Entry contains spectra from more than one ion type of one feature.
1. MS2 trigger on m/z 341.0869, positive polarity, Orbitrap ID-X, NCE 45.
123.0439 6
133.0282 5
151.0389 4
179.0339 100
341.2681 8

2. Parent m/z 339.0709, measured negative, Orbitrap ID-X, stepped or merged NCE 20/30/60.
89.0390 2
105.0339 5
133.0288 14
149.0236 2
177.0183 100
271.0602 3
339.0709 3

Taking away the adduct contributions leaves 340.0796 from 341.0869 as [M+H]+, 340.0782 from 339.0709 as [M-H]-.
{"formula": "C15H16O9", "fragments": "from the [M+H]+ precursor, 179.0339 C9H7O4+; 151.0389 C8H7O3+; 133.0282 C8H5O2+", "class": "Coumarins and derivatives", "np_class": "Shikimates and Phenylpropanoids; Coumarins; Simple coumarins", "smiles": "OC1C(CO)OC(Oc2cc3oc(=O)ccc3cc2O)C(O)C1O", "name": "Cichoriin"}
